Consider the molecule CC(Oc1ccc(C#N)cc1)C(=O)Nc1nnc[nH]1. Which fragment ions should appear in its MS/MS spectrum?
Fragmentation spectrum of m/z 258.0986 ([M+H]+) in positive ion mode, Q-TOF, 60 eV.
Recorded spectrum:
74.015 8
75.023 18
84.043 100
85.051 56
91.054 15
97.051 16
102.034 73
111.030 18
111.067 70
116.050 12
121.051 31
130.040 8
CCS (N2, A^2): 170.3
